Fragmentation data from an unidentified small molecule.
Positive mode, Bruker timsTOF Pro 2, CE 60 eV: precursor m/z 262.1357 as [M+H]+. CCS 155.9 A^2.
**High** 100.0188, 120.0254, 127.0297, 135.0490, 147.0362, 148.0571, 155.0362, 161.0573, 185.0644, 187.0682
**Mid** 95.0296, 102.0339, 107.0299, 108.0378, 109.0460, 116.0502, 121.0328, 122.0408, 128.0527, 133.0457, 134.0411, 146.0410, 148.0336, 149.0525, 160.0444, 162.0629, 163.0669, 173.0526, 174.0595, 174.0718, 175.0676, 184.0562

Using [M+H]+, the arithmetic 262.1357 - 1.0073 gives 261.1284 Da for M.
Candidate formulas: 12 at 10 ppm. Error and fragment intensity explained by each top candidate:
C11H17F2N3O2 -1.8 ppm, 17%
C14H16FN3O +2.6 ppm, 90%
C13H21ClFNO -4.4 ppm, 17%
C7H13F2N9 +8.5 ppm, 77%
C9H19N5O2S +9.5 ppm, 66%
Going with C14H16FN3O here - most fragments fit it, +2.6 ppm off, RDBE 8.
Proposed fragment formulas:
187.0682 C11H8FN2+, loss of C3H9NO
185.0644 C12H8FN+, loss of C2H9N2O
148.0571 C9H7FN+, loss of C5H10N2O
147.0362 C8H4FN2+, loss of C6H13NO
135.0490 C8H6FN+, loss of C6H11N2O
134.0411 C8H5FN+, loss of C6H12N2O
122.0408 C7H5FN+, loss of C7H12N2O
121.0328 C7H4FN+, loss of C7H13N2O
120.0254 C7H3FN+, loss of C7H14N2O
The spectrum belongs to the C14H16FN3O compound CNC(=O)C1CCCN(c2cccc(F)c2C#N)C1.
